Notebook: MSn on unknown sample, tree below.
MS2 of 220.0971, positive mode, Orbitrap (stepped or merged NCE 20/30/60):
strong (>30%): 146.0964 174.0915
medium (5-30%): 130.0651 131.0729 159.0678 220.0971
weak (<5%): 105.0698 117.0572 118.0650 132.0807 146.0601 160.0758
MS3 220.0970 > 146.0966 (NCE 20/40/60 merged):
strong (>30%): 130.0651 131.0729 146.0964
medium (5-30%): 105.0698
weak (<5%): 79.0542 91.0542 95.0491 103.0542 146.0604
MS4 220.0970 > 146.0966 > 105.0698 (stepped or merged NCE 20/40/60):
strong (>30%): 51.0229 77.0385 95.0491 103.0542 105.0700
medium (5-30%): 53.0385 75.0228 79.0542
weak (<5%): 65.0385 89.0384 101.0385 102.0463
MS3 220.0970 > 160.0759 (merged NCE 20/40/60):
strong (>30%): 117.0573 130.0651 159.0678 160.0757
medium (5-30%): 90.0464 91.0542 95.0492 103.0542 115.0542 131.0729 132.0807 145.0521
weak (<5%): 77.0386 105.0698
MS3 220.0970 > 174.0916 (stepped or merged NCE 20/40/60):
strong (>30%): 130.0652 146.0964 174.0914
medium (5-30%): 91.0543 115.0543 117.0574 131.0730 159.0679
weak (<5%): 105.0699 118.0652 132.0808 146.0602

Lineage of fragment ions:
C12H14NO3+ -(C2H2O3)-> C10H12N+ -(C2H3N)-> C8H9+
C12H14NO3+ -(C2H4O2)-> C10H10NO+
C12H14NO3+ -(CH2O2)-> C11H12NO+
Adduct: [M+H]+. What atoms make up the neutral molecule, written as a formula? C12H13NO3. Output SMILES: CN1C(=O)CC(C)(C(=O)O)c2ccccc21.
